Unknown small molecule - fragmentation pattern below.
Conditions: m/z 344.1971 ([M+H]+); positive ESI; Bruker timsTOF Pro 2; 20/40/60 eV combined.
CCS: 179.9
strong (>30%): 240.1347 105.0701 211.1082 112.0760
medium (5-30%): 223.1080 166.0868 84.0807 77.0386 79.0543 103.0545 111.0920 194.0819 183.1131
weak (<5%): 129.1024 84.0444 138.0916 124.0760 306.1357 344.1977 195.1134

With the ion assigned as [M+H]+, the free molecule has mass 344.1971 - 1.0073 = 343.1898.
Only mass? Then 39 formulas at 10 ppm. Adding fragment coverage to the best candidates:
C19H25N3O3 +0.7 ppm, 99%
C16H26FN3O4 -2.7 ppm, 99%
C16H29N3O3S -9.1 ppm, 99%
Tied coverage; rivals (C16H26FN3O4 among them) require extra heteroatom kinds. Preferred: C19H25N3O3, +0.7 ppm, RDBE 9.
Reading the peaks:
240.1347 C11H18N3O3+, loss of C8H8
223.1080 C11H15N2O3+, loss of C8H11N
211.1082 C10H15N2O3+, loss of C9H11N
166.0868 C9H12NO2+, loss of C10H14N2O
112.0760 C6H10NO+, loss of C13H16N2O2
105.0701 C8H9+, loss of C11H17N3O3
84.0807 C5H10N+, loss of C14H16N2O3; tetrahydropyridinium (piperidine type)
Annotated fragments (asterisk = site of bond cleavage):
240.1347 *N1CC(C(=O)N2CCCC(C(N)=O)C2)CC1=O
211.1082 *C(=O)CC(*)C(=O)N1CCCC(C(N)=O)C1
105.0701 *C(C)c1ccccc1
84.0807 *C1CCCN(*)C1
Which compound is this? 1-[5-oxo-1-(1-phenylethyl)pyrrolidine-3-carbonyl]piperidine-3-carboxamide, C19H25N3O3, SMILES CC(c1ccccc1)N1CC(C(=O)N2CCCC(C(N)=O)C2)CC1=O.
